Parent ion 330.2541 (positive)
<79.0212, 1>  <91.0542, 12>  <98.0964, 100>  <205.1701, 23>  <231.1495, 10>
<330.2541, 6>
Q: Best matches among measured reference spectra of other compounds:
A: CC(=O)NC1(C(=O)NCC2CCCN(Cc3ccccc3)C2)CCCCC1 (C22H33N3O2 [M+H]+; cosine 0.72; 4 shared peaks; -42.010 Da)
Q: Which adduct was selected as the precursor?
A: [M+H]+
Q: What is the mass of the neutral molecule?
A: 329.2467
Q: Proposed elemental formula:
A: C20H31N3O
Q: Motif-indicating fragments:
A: 91.0542 = benzyl/tropylium
Q: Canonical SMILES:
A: O=C(NC1CCCCC1)N(Cc1ccccc1)CC1CCNCC1
Q: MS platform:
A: Orbitrap ID-X
Q: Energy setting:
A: 30% (normalized)
